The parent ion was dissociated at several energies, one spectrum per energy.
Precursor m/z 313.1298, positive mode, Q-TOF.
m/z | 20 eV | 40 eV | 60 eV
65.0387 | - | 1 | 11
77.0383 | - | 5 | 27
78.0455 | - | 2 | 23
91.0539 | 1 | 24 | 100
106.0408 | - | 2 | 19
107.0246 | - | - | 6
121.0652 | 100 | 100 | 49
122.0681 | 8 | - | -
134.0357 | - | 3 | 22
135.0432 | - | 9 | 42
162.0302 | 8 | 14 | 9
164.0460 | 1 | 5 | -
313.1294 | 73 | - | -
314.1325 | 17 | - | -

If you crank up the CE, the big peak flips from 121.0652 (C8H9O+) to 91.0539 (C7H7+).
Precursor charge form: [M+H]+
Label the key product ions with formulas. 162.0302 C7H4N3O2+, 134.0357 C6H4N3O+, 121.0652 C8H9O+, 106.0408 C5H4N3+, 91.0539 C7H7+, 78.0455 C6H6+, 77.0383 C6H5+, 65.0387 C5H5+
State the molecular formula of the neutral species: C16H16N4O3
Top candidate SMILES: COc1cccc(CN(C)C(=O)c2cnc3[nH]c(=O)[nH]c3c2)c1
